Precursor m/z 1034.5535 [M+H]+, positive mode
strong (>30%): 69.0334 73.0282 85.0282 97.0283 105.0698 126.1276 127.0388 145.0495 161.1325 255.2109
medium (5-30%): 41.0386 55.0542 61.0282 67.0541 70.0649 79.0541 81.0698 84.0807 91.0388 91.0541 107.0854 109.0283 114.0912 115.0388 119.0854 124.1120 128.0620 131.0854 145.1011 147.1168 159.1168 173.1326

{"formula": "C50H83NO21", "fragments": "145.0495 C6H9O4+; 127.0388 C6H7O3+; 126.1276 C8H16N+; 105.0698 C8H9+; 97.0283 C5H5O2+; 85.0282 C4H5O2+; 73.0282 C3H5O2+; 69.0334 C4H5O+", "rdbe": "10", "smiles": "CC1CCC2(NC1)OC1CC3C4CCC5CC(OC6OC(CO)C(OC7OC(CO)C(O)C(OC8OCC(O)C(O)C8O)C7OC7OC(CO)C(O)C(O)C7O)C(O)C6O)CCC5(C)C4CCC3(C)C1C2C", "name": "Tomatine", "reported_from": "Solanum lycopersicum, Solanum dulcamara, Solanum polyadenium, among others", "instrument": "Orbitrap ID-X, MSn scans merged into one pseudo-MS2", "collision_energy": "merged NCE 20/40/45/60"}
